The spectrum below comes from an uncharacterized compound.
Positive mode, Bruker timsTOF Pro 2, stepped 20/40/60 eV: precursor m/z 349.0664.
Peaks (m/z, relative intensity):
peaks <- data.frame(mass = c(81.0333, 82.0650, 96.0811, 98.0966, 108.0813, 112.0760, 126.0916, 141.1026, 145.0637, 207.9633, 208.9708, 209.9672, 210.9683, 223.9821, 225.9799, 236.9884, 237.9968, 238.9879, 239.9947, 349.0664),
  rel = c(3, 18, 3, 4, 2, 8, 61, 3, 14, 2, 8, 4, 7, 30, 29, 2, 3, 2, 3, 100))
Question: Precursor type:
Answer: [M+H]+
Question: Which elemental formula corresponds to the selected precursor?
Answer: C15H18BrN4O+
Question: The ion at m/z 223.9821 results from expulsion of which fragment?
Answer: C7H11NO
Question: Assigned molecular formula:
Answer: C15H17BrN4O
Question: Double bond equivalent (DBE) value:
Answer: 9
Question: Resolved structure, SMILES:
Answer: C1CN(C)C(=O)CC1CNc1ccnc2cc(Br)cnc12
